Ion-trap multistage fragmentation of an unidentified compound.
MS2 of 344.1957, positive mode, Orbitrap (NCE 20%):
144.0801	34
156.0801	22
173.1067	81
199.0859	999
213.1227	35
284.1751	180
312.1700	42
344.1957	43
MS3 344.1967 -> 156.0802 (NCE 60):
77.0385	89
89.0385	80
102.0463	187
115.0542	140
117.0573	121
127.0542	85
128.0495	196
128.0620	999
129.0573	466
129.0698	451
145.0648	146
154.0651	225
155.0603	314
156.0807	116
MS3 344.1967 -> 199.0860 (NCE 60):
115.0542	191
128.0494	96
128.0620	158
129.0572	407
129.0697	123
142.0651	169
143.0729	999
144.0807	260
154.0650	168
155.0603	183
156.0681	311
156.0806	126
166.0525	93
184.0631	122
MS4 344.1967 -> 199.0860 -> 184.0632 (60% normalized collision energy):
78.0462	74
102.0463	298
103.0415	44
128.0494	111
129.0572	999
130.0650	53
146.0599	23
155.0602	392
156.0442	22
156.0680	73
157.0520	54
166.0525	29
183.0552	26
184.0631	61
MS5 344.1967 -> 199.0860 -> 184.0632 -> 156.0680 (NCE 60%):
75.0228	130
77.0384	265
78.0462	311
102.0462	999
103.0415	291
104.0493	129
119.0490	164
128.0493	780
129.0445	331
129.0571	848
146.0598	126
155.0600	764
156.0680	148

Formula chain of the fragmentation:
C19H26N3O3+ -(C8H16N2O3)-> C11H10N+
C19H26N3O3+ -(C7H15NO2)-> C12H11N2O+ -(CH3)-> C11H8N2O+ -(CO)-> C10H8N2+
Question: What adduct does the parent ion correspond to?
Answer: [M+H]+
Question: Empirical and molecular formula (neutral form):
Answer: C19H25N3O3
Question: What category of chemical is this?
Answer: Organic acids and derivatives / Carboxylic acids and derivatives
Question: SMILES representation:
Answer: COC(=O)C(CC(C)C)NC(=O)N1CCc2c([nH]c3ccccc23)C1
